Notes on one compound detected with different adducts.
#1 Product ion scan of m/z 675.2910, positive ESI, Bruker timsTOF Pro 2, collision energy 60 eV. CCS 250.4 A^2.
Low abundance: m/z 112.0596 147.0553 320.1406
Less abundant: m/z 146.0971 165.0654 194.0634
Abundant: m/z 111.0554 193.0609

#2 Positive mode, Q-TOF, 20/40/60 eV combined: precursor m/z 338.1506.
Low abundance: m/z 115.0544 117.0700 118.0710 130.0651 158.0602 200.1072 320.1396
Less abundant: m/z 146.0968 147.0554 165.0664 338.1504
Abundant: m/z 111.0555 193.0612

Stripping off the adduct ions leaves 337.1419 from 675.2910 as [2M+H]+; 337.1433 from 338.1506 as [M+H]+.
Question: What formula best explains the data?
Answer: C19H19N3O3
Question: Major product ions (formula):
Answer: from the [2M+H]+ precursor, 320.1406 C19H18N3O2+, 193.0609 C9H9N2O3+, 165.0654 C8H9N2O2+, 146.0971 C10H12N+, 111.0554 C5H7N2O+
Question: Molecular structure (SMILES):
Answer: c1cncc(NC(=O)C2CC(=O)N(c3ccc4c(c3)CCC4)C2)c1O
